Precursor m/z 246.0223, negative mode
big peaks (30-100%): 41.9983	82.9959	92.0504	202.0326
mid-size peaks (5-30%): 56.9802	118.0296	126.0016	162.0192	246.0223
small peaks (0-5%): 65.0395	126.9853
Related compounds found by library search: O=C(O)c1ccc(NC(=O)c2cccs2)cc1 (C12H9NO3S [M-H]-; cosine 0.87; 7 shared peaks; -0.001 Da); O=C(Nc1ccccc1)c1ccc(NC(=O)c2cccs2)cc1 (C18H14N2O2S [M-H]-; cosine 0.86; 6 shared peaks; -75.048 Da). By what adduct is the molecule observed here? [M-H]-. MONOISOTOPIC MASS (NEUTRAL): 247.0303. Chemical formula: C12H9NO3S. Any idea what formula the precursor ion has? C12H8NO3S-. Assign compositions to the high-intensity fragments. 92.0504 C6H6N-; 82.9959 C4H3S-; 41.9983 CNO-. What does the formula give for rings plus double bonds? 9. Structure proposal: O=C(O)c1cccc(NC(=O)c2cccs2)c1. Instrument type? Orbitrap ID-X, MSn scans merged into one pseudo-MS2. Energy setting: NCE 20/30/40/60 merged.
